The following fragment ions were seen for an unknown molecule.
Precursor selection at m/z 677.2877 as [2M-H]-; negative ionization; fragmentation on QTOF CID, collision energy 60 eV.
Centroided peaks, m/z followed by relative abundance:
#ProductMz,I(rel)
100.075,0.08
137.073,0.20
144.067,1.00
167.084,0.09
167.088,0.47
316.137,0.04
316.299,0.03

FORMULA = C20H21NO4
NAME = 2-[4-(2,2-diphenylacetyl)morpholin-2-yl]acetic acid
SMILES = O=C(O)CC1CN(C(=O)C(c2ccccc2)c2ccccc2)CCO1
